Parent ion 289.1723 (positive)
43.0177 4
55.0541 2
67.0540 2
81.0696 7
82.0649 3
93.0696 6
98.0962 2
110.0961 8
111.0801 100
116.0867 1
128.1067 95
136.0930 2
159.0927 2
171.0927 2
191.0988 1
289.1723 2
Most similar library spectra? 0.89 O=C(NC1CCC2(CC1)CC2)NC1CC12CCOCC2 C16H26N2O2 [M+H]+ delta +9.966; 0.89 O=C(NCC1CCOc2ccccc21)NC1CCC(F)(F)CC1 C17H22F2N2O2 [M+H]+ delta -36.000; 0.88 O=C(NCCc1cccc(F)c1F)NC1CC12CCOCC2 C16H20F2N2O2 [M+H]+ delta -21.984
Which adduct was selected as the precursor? [M+H]+
Formula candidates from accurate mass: C14H22F2N2O2 (+0.3 ppm), C9H20N8O3 (-2.8 ppm), C17H24N2S (-3.5 ppm), C17H21FN2O (+4.3 ppm); 10 CHNOPSFCl formulas within 5 ppm
Provide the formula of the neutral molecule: C14H22F2N2O2
Peak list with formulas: 128.1067 C7H14NO+, 111.0801 C7H11O+, 110.0961 C7H12N+
From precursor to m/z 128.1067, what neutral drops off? C7H9F2NO
Translate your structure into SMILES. O=C(NC1CCC(F)(F)CC1)NC1CC12CCOCC2
MS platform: Orbitrap ID-X
CE: 30% (normalized)
